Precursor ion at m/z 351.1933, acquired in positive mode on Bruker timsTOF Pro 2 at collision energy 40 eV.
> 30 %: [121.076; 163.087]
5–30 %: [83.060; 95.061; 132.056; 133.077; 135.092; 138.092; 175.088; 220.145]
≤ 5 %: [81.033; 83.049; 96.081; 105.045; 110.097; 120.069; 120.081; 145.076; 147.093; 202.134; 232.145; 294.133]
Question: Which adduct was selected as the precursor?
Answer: [M+H]+
Question: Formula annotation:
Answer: C19H22N6O
Question: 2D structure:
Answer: Cn1ccnc1C1C(CNc2cccnc2C#N)CCC(=O)N1C1CC1
